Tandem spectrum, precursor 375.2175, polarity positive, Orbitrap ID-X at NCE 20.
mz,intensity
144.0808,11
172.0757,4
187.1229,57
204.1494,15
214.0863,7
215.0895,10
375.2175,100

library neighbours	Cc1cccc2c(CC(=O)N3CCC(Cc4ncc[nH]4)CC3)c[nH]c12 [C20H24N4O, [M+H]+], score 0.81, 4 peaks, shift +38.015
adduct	[M+H]+
neutral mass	374.2107
candidate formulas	C23H34S2 (+0.1 ppm), C19H31FO6 (-0.7 ppm), C23H26N4O (-1.2 ppm); 26 CHNOPSFCl formulas within 5 ppm
formula	C23H26N4O
smiles	CC(C)CC(NC(=O)Cc1cn(C)c2ccccc12)c1nc2ccccc2[nH]1
